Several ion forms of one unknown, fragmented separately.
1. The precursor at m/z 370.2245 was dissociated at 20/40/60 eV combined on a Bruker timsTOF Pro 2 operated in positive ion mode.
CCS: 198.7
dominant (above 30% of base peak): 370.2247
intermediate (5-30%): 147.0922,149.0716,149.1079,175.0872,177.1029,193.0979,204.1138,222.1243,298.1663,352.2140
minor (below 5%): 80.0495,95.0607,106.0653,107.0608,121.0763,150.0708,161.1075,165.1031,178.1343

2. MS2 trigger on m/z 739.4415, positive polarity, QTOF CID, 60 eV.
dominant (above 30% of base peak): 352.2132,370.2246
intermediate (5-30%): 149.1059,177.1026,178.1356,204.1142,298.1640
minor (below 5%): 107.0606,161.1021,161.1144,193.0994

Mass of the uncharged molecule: 369.2172 from 370.2245 as [M+H]+; 369.2171 from 739.4415 as [2M+H]+.
Q: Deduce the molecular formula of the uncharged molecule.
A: C20H27N5O2
Q: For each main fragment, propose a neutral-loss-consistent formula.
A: from the [2M+H]+ precursor, 370.2246 C20H28N5O2+; 352.2132 C20H26N5O+; 204.1142 C11H14N3O+; 177.1026 C10H13N2O+; 149.1059 C9H13N2+
Q: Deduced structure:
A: CC1Cc2c(nn(C)c2C(=O)N2CCc3c(ncn3C3CCC3)C2)C(C)O1
